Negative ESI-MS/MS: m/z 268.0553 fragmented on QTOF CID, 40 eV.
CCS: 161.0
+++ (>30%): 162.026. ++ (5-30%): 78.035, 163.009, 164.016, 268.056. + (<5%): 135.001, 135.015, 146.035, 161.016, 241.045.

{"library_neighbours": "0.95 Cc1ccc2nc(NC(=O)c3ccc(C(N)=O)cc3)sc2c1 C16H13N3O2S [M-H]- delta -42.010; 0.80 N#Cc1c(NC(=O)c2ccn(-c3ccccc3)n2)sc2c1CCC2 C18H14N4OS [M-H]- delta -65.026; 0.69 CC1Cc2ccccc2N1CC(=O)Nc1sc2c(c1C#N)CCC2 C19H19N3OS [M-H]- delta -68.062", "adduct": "[M-H]-", "candidate_formulas": "C8H10F3N3O4 (+0.9 ppm), C9H14F2NO4P (-1.0 ppm), C14H11N3OS (+1.1 ppm), C9H11F4N3S (+5.9 ppm); 31 CHNOPSFCl formulas within 10 ppm", "formula": "C14H11N3OS", "smiles": "Cc1ccc2nc(NC(=O)c3ccncc3)sc2c1"}
